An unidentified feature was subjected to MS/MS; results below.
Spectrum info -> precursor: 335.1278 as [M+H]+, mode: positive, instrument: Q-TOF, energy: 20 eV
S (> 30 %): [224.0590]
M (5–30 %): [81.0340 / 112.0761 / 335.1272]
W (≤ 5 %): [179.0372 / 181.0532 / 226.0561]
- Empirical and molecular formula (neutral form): C16H19ClN4O2
- Top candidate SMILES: CN(Cc1ccco1)C(=O)NC1CCN(c2ncccc2Cl)C1
